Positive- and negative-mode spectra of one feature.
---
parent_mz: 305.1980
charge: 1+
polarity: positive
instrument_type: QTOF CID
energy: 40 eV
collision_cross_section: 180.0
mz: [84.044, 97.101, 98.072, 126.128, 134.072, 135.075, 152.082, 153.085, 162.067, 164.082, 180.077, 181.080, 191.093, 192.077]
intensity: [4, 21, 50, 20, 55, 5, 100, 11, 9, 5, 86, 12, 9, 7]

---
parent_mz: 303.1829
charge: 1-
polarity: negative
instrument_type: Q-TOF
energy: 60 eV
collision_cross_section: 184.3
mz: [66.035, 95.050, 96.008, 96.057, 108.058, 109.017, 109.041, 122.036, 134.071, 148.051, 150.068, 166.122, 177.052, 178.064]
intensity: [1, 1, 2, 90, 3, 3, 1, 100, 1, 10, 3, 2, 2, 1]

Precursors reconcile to 304.1907 from 305.1980 as [M+H]+, 304.1902 from 303.1829 as [M-H]-.
Proposed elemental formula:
C16H24N4O2
What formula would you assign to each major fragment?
from the [M+H]+ precursor, 180.077 C8H10N3O2+, 152.082 C7H10N3O+, 134.072 C7H8N3+, 98.072 C4H8N3+, 97.101 C7H13+
SMILES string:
Cc1cc(NC(=O)C2CC(=O)N(C3CCCCCC3)C2)[nH]n1
